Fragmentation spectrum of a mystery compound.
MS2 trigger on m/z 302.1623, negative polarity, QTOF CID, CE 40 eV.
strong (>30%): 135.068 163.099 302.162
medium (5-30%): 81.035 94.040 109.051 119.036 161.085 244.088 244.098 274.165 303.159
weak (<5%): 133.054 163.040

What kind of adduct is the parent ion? [M-H]-. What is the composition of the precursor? C15H20N5O2-. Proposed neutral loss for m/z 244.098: C3H8N. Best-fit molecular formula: C15H21N5O2. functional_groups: amide, lactam, aniline nitrogen, pyrrolidine, pyrimidine. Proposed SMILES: O=C(Nc1cncnc1N1CCCC1)C1CCN(C)C(=O)C1.
